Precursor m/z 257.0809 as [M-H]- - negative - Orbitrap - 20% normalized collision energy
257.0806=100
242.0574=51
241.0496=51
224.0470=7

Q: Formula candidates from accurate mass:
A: C5H16Cl2N8 (+2.6 ppm), C13H16F2OS (-3.2 ppm), C15H14O4 (-4.0 ppm); 13 CHNOPSFCl formulas within 5 ppm
Q: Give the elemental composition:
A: C15H14O4
Q: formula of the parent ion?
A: C15H13O4-
Q: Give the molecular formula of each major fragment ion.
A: 242.0574 C14H10O4-; 241.0496 C14H9O4-; 224.0470 C14H8O3-
Q: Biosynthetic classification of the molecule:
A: Shikimates and Phenylpropanoids; Stilbenoids
Q: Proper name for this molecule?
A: Isorhapontigenin
Q: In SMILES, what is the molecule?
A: COc1cc(C=Cc2cc(O)cc(O)c2)ccc1O
Q: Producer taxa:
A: Picea glauca, Gnetum parvifolium, Gnetum klossii, among others
